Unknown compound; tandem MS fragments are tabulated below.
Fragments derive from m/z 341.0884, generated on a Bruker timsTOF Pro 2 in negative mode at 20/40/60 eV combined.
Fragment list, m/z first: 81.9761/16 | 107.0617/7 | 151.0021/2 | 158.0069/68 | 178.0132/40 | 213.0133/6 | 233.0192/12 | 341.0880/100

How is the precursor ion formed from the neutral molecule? [M-H]-
Monoisotopic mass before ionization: 342.0951
Formula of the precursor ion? C17H14FN4OS-
Can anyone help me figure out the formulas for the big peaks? 178.0132 C9H5FNS-; 158.0069 C9H4NS-; 81.9761 C3NS-
Assign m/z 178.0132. C9H5FNS-
Interpret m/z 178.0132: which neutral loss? C8H9N3O
Top-ranked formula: C17H15FN4OS
Sum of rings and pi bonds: 12
Groups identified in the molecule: amide; benzene ring; thiazole; pyrimidine; aryl fluoride
Best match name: N-{[4-(2-fluorophenyl)-1,3-thiazol-2-yl]methyl}-2,4-dimethylpyrimidine-5-carboxamide
Any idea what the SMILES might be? Cc1ncc(C(=O)NCc2nc(-c3ccccc3F)cs2)c(C)n1
